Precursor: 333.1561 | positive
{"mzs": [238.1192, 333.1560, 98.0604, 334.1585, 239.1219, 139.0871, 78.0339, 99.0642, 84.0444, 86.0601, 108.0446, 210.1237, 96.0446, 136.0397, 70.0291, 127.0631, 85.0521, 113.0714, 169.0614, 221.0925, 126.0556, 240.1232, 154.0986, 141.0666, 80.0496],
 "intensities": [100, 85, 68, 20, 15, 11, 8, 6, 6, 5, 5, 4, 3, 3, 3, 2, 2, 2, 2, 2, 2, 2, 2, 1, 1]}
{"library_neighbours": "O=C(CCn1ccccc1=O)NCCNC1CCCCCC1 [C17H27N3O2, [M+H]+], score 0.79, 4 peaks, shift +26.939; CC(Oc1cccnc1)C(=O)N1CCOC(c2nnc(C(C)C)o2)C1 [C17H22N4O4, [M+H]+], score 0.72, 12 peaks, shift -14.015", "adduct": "[M+H]+", "neutral_mass": "332.1485", "candidate_formulas": "C16H20N4O4 (+1.1 ppm), C14H17FN8O (-6.4 ppm), C16H21ClN6 (-8.4 ppm), C14H19F3N4O2 (+8.5 ppm), C14H27F3OS2 (+9.9 ppm); 50 CHNOPSFCl formulas within 10 ppm", "formula": "C16H20N4O4", "name": "1-{2-[5-(propan-2-yl)-1,3,4-oxadiazol-2-yl]morpholin-4-yl}-2-(pyridin-3-yloxy)ethan-1-one", "smiles": "CC(C)c1nnc(C2CN(C(=O)COc3cccnc3)CCO2)o1", "instrument": "Bruker timsTOF Pro 2", "collision_energy": "20/40/60 eV combined", "ccs": "171.2"}
